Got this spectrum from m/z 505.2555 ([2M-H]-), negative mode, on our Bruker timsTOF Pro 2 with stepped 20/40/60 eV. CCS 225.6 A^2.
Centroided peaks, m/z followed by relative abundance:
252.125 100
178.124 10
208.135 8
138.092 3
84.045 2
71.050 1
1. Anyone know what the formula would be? C13H19NO4
2. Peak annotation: 252.125 C13H18NO4-; 208.135 C12H18NO2-; 178.124 C11H16NO-; 138.092 C8H12NO-
3. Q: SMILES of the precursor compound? CC1(C)C(NC(=O)C2CC2C(=O)O)C2CCOC21
